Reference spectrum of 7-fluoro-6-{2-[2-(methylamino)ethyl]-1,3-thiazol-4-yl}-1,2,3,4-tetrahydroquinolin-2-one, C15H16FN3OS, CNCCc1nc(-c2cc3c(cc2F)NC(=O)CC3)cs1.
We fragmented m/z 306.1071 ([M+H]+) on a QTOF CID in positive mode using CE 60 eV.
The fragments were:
above 30% of base peak | 158.061; 174.038; 180.028; 150.072; 130.066; 202.032; 178.067; 161.064; 166.013; 173.029 [C10H7NS+]; 263.065 [C13H12FN2OS+]; 189.058; 146.041 [C9H5FN+]
5-30% | 160.057; 221.055 [C11H10FN2S+]; 160.022; 207.039 [C10H8FN2S+]; 209.055; 141.058; 116.050 [C8H6N+]
Ion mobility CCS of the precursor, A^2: 174.0
